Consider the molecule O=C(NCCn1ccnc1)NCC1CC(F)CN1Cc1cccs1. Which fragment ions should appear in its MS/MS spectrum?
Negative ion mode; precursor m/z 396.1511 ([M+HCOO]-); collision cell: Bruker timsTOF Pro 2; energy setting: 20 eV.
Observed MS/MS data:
[
- 67.029 2.4
- 148.023 2.2
- 219.057 2.4
- 236.084 2.4
- 282.110 13.9
- 330.139 100.0
- 331.149 4.9
- 350.146 74.3
- 396.151 20.2
]
